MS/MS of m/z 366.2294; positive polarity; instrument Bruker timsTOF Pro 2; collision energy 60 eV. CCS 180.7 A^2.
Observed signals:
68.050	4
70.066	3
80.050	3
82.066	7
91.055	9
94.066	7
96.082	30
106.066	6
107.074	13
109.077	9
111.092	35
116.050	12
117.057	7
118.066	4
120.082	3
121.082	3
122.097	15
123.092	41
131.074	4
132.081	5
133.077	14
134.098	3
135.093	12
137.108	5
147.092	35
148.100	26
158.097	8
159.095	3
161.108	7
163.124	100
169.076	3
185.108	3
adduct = [M+H]+
formula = C21H27N5O
smiles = Cc1ccccc1-c1noc(C(C)N2CCCC2c2c(C)nn(C)c2C)n1
